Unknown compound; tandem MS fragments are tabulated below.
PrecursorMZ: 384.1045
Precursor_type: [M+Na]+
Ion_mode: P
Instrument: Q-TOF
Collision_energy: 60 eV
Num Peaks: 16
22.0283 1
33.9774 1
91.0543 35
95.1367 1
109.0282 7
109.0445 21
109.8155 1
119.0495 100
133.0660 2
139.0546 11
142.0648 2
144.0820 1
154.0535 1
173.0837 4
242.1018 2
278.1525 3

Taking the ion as [M+Na]+, the neutral mass is 384.1045 - 22.9892 = 361.1153 Da.
Accurate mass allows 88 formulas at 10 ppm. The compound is C19H20FNO3S (+1.3 ppm, 10 rings plus double bonds).
Going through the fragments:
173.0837 C11H11NO+, loss of C8H9FNaO2S
119.0495 C8H7O+, loss of C11H13FNNaO2S
109.0445 C7H6F+, loss of C12H14NNaO3S; fluorobenzyl
91.0543 C7H7+, loss of C12H13FNNaO3S; benzyl/tropylium
Here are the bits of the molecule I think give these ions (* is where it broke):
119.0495 *C(=O)c1ccc(C)cc1
109.0445 *Cc1ccccc1F
91.0543 *c1ccc(C)cc1
Identification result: N-(1,1-dioxo-1lambda6-thiolan-3-yl)-N-[(2-fluorophenyl)methyl]-4-methylbenzamide (C19H20FNO3S) with SMILES Cc1ccc(C(=O)N(Cc2ccccc2F)C2CCS(=O)(=O)C2)cc1.
